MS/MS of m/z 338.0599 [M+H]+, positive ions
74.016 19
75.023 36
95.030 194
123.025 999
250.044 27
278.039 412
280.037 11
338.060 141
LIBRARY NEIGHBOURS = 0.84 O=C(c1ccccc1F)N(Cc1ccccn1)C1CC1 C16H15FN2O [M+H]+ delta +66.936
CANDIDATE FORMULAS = C9H13ClFN7O2S (+0.7 ppm), C12H6F3N7O2 (-2.6 ppm), C16H13ClFNO4 (+2.7 ppm), C15H10F3N3OS (+8.8 ppm), C8H18F2N3O3PS2 (+9.2 ppm); 97 CHNOPSFCl formulas within 10 ppm
FORMULA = C16H13ClFNO4
SMILES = COC(=O)COc1ccc(NC(=O)c2ccccc2F)cc1Cl
INSTRUMENT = Bruker timsTOF Pro 2
COLLISION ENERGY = 20/40/60 eV combined
CCS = 179.3
